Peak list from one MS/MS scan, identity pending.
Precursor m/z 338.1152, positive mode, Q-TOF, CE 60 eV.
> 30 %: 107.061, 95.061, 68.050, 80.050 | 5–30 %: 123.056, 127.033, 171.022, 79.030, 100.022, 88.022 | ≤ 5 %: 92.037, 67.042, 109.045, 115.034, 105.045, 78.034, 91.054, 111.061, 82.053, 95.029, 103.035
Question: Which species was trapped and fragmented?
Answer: [M+H]+
Question: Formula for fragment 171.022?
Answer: C6H7N2O2S+
Question: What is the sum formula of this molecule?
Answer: C13H18F3N3O2S
Question: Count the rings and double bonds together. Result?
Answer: 5
Question: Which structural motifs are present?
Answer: sulfonamide, imidazole, trifluoromethyl
Question: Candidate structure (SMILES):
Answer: O=S(=O)(NC1(C(F)(F)F)CCCCC1)c1cnc2n1CCC2
